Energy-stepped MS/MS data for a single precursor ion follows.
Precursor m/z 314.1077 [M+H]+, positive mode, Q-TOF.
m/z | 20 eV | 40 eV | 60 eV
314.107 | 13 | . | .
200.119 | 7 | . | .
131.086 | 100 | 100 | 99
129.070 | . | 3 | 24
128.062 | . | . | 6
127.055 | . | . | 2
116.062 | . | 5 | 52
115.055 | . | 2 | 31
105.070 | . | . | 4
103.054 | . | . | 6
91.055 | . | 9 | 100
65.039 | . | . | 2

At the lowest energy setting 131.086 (C10H11+) is the base peak; at the highest, 91.055 (C7H7+) is.
Which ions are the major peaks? 131.086 C10H11+, 129.070 C10H9+, 116.062 C9H8+, 115.055 C9H7+, 91.055 C7H7+. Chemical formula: C15H15N5OS. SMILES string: c1ncn(Cc2nnc(SCc3ccc4c(c3)CCC4)o2)n1. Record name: 2-{[(2,3-dihydro-1H-inden-5-yl)methyl]sulfanyl}-5-[(1H-1,2,4-triazol-1-yl)methyl]-1,3,4-oxadiazole.
